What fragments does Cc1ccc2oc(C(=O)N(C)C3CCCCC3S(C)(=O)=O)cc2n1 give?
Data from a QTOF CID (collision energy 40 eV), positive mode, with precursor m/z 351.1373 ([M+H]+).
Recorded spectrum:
123.068,0.24 (C7H9NO+) | 133.053,0.53 (C8H7NO+) | 134.060,0.43 (C8H8NO+) | 150.092,1.00 | 162.080,0.30 (C9H10N2O+) | 191.082,0.29 (C10H11N2O2+) | 214.123,0.47 | 243.113,0.36 (C14H15N2O2+) | 244.121,0.40 (C14H16N2O2+) | 271.145,0.55 (C16H19N2O2+) | 272.151,0.28 (C16H20N2O2+) | 351.138,0.43 (C17H23N2O4S+).
CCS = 185.4
